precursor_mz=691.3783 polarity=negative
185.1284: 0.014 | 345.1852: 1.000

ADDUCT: [2M-H]-
FORMULA: C16H30N2O4S
FRAGMENTS: 345.1852 C16H29N2O4S-
SMILES: CCN(CC(=O)O)C1CCN(S(=O)(=O)CC2CCCCC2)CC1
INSTRUMENT: Bruker timsTOF Pro 2
COLLISION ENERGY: 40 eV
CCS: 258.4
